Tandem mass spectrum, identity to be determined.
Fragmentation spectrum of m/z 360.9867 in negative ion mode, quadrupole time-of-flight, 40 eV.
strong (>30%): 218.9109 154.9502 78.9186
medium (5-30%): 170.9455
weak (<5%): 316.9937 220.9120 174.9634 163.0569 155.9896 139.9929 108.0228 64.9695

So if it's [M-H]-, the molecule itself is 360.9867 + 1.0073 = 361.9940 Da.
The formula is C12H15BrN2O4S (+1.1 ppm, RDBE 6).
Identify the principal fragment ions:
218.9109 C6H4BrO2S-, loss of C6H10N2O2
170.9455 C6H4BrO-, loss of C6H10N2O3S
154.9502 C6H4Br-, loss of C6H10N2O4S
78.9186 Br-, loss of C12H14N2O4S; bromide
64.9695 HO2S-, loss of C12H13BrN2O2
For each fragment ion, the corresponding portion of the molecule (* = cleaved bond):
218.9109 *c1ccc(S(*)(=O)=O)c(Br)c1
154.9502 *c1ccc(*)c(Br)c1
Match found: C12H15BrN2O4S / CN1CCN(S(=O)(=O)c2ccc(C(=O)O)cc2Br)CC1
